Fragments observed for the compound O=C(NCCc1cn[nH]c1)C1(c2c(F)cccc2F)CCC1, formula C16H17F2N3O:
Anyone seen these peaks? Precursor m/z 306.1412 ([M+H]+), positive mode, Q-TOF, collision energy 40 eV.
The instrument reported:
• [95.0611,232]
• [127.0360,1000] (C7H5F2+)
• [139.0358,157] (C8H5F2+)
• [147.0611,40]
• [153.0516,47] (C9H7F2+)
• [167.0671,317] (C10H9F2+)
CCS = 167.5
